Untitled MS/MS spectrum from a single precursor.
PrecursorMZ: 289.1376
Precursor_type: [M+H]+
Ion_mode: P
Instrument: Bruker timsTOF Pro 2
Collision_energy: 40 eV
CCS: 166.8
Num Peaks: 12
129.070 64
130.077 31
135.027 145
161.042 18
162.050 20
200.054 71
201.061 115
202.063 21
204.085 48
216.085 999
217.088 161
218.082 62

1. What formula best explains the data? C16H20N2OS
2. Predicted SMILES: CCc1sc(CCN(C)C(C)=O)nc1-c1ccccc1
3. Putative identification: N-[2-(5-ethyl-4-phenyl-1,3-thiazol-2-yl)ethyl]-N-methylacetamide
